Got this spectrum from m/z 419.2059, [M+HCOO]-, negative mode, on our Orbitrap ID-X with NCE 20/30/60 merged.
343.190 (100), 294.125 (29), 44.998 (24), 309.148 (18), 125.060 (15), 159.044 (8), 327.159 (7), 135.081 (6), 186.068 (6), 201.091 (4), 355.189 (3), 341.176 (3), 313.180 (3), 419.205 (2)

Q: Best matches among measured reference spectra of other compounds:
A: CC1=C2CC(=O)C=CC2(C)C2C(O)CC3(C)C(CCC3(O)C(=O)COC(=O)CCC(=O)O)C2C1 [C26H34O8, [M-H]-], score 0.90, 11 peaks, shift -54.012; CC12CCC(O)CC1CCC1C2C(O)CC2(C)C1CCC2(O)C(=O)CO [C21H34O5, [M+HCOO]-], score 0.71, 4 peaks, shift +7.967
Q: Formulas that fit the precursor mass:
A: C17H30F4O4 (-0.9 ppm), C17H31ClN4O3 (-2.1 ppm), C18H34N2O2S2 (+4.1 ppm), C22H30O5 (-4.3 ppm); 28 CHNOPSFCl formulas within 5 ppm
Q: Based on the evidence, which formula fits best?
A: C22H30O5
Q: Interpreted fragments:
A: 343.190 C21H27O4-, 309.148 C20H21O3-, 294.125 C19H18O3-
Q: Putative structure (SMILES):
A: CC1CC2C(C(O)CC3(C)C2CCC3(O)C(=O)CO)C2(C)C=CC(=O)C=C12
Q: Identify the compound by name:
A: methylprednisolone
